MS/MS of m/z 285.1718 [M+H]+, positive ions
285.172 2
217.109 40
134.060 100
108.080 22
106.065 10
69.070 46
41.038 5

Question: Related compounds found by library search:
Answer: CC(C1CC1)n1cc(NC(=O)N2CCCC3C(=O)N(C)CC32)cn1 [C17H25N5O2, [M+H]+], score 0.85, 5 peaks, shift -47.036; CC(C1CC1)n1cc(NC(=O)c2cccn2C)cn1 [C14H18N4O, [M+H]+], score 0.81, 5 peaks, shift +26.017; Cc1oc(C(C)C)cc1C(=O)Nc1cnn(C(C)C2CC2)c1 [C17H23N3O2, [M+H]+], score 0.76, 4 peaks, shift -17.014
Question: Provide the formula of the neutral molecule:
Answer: C16H20N4O
Question: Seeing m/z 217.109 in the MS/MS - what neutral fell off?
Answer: C5H8
Question: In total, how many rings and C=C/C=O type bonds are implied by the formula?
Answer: 9
Question: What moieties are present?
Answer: amide, pyrazole
Question: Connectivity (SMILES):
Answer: O=C(Nc1cnn(C(C)C2CC2)c1)c1cc[nH]c1C1CC1
Question: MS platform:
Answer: Orbitrap ID-X
Question: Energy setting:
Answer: NCE 30%
